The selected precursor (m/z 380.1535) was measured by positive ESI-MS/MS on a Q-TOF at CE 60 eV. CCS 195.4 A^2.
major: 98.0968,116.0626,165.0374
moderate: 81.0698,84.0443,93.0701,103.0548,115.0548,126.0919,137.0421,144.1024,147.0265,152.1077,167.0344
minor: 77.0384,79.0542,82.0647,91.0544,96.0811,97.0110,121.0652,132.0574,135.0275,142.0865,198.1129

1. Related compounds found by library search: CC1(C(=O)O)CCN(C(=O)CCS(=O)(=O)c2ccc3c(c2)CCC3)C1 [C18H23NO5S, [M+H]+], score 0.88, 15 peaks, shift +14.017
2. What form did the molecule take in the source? [M+H]+
3. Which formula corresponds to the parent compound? C19H25NO5S
4. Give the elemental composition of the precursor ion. C19H26NO5S+
5. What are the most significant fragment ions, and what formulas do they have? 165.0374 C9H9OS+, 116.0626 C9H8+, 98.0968 C6H12N+
6. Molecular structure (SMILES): CC1(C(=O)O)CCN(C(=O)CCS(=O)(=O)c2ccc3c(c2)CCC3)CC1
